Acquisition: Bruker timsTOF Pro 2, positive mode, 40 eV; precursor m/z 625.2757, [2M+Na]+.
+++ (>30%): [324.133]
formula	C16H19N3O3
fragments	324.133 C16H19N3NaO3+
